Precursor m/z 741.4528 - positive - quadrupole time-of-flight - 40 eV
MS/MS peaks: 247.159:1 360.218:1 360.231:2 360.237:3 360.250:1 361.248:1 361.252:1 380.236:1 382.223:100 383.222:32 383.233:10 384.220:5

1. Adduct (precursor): [2M+Na]+
2. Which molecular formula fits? C19H29N5O2
3. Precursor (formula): C38H58N10NaO4+
